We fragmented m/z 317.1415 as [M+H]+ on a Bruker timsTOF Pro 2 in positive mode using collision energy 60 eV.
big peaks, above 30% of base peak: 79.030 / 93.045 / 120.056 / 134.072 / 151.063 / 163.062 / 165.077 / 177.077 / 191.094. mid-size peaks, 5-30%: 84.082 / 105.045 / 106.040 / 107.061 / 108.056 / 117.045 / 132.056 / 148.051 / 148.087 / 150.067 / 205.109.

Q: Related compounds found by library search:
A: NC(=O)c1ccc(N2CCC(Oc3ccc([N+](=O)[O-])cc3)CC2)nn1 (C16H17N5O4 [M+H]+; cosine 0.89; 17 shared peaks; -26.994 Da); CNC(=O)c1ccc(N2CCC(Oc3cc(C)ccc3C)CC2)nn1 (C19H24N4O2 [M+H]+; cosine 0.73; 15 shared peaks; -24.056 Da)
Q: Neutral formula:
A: C16H17FN4O2
Q: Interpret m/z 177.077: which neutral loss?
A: C8H9FO
Q: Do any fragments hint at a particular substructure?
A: 84.082 = tetrahydropyridinium (piperidine type)
Q: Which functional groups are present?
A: amide; benzene ring; piperidine; aryl fluoride
Q: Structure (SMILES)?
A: NC(=O)c1ccc(N2CCC(Oc3ccc(F)cc3)CC2)nn1
